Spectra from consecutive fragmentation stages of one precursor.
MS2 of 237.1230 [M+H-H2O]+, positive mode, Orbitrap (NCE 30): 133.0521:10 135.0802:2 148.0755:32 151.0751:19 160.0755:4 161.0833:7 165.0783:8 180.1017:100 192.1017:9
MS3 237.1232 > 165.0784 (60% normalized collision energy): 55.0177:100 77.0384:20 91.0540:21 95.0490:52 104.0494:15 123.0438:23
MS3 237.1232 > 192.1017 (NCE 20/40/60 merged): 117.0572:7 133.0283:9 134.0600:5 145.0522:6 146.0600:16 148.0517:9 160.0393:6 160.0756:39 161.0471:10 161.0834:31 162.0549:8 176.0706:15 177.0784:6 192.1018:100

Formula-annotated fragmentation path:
C12H17N2O3+ -(C3H6NO)-> C9H11NO2+
C12H17N2O3+ -(CH3NO)-> C11H14NO2+
- Write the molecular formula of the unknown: C12H18N2O4
- Structure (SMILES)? COc1ccc(OC)c(C(O)CNC(=O)CN)c1
- Identified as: midodrine
